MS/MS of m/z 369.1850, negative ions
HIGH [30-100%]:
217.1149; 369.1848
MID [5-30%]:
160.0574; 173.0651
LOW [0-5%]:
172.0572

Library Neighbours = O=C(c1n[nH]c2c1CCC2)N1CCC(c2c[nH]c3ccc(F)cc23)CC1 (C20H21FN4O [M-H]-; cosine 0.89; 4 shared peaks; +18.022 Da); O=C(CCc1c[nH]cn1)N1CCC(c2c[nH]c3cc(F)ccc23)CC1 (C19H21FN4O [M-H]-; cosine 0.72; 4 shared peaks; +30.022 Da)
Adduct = [M-H]-
Formula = C19H23FN6O
Fragments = 217.1149 C13H14FN2-; 173.0651 C11H8FN-; 160.0574 C10H7FN-
Smiles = C1CC(c2c[nH]c3ccc(F)cc23)CCN1C(=O)NCc1ncnn1CC
Name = N-[(1-ethyl-1H-1,2,4-triazol-5-yl)methyl]-4-(5-fluoro-1H-indol-3-yl)piperidine-1-carboxamide
Instrument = Bruker timsTOF Pro 2
Collision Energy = stepped 20/40/60 eV
Ccs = 197.2
